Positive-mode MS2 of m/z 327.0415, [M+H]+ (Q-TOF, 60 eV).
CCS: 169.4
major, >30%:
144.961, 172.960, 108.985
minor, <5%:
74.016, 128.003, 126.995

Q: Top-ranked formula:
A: C13H12Cl2N4O2
Q: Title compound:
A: 2,4-dichloro-N-[(2R,3S)-2-(1H-1,2,4-triazol-5-yl)oxolan-3-yl]benzamide
Q: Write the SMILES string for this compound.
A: O=C(NC1CCOC1c1ncn[nH]1)c1ccc(Cl)cc1Cl
